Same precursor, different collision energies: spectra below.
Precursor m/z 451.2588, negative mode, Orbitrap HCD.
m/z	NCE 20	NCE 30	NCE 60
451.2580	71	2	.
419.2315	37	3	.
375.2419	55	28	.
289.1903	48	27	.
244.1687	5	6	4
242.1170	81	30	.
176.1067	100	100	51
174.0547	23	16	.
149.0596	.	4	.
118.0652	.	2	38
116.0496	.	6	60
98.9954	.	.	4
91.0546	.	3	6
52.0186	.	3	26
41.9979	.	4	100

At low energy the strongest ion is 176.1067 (C11H14NO-), but at high energy 41.9979 (CNO-) outgrows it.
1. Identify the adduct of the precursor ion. [M-H]-
2. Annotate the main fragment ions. 419.2315 C26H31N2O3-, 375.2419 C25H31N2O-, 289.1903 C17H25N2O2-, 242.1170 C15H16NO2-, 176.1067 C11H14NO-, 174.0547 C10H8NO2-, 118.0652 C8H8N-, 116.0496 C8H6N-
3. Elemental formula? C27H36N2O4
4. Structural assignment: COC(=O)C(Cc1ccccc1)NC(=O)C(CC(C)C)NC(=O)c1ccc(C(C)(C)C)cc1
